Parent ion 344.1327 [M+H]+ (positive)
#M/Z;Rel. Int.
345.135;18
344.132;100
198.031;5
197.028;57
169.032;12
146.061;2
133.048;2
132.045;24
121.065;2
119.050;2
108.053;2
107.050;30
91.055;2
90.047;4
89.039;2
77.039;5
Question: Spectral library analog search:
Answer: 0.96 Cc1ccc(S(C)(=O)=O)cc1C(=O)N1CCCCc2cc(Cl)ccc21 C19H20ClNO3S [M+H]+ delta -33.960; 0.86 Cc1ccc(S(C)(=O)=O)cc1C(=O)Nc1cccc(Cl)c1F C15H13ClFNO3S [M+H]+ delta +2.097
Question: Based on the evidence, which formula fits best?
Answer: C19H21NO3S
Question: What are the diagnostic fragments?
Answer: 91.055 = benzyl/tropylium, 77.039 = phenyl
Question: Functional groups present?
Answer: amide, sulfone, benzene ring
Question: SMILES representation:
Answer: Cc1ccc(S(C)(=O)=O)cc1C(=O)N1CCCCc2ccccc21
Question: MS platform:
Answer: Bruker timsTOF Pro 2
Question: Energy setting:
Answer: stepped 20/40/60 eV
Question: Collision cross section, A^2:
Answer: 177.7
